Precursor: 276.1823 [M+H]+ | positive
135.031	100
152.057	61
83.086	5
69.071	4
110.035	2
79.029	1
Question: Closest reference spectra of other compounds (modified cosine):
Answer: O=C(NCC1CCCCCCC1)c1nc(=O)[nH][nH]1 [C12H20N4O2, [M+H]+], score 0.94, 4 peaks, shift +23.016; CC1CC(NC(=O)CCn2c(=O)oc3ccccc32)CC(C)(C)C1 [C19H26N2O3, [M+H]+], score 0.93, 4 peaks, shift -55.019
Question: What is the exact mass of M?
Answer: 275.1746
Question: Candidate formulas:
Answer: C14H21N5O (+1.5 ppm), C11H22FN5O2 (-2.7 ppm), C13H26ClN3O (-5.1 ppm), C9H21F4N5 (+6.2 ppm), C13H25NO5 (+6.4 ppm); 7 CHNOPSFCl formulas within 10 ppm
Question: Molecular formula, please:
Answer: C14H21N5O
Question: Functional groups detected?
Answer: pyrazole; pyrimidine
Question: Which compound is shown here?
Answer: 6-[(2-tert-butylcyclopentyl)amino]-1H,4H,7H-pyrazolo[3,4-d]pyrimidin-4-one
Question: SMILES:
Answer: CC(C)(C)C1CCCC1Nc1nc(=O)c2cn[nH]c2[nH]1
Question: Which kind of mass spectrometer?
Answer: Bruker timsTOF Pro 2
Question: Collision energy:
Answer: 40 eV
Question: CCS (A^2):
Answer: 171.0
